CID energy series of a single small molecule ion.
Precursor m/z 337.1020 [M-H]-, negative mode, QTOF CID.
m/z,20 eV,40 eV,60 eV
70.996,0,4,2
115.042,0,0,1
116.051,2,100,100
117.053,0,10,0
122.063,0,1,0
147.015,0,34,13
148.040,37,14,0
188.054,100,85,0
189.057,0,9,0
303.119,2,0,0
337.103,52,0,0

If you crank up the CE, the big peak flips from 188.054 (C11H10NS-) to 116.051 (C8H6N-).
{"fragments": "188.054 C11H10NS-, 148.040 C8H6NO2-, 116.051 C8H6N-", "formula": "C19H18N2O2S", "smiles": "O=C(Cc1csc(Cc2ccccc2)n1)NCc1cccc(O)c1", "name": "2-(2-benzyl-1,3-thiazol-4-yl)-N-[(3-hydroxyphenyl)methyl]acetamide"}
